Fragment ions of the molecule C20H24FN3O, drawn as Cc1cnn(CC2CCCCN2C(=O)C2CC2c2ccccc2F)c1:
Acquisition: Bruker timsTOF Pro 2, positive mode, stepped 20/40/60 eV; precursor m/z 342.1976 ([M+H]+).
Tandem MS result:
98.0969:0.106 | 109.0453:0.039 | 115.0547:0.064 | 133.0454:0.030 |
135.0609:0.124 | 145.0454:0.126 | 163.0560:0.064 | 260.1453:1.000 |
342.1985:0.032
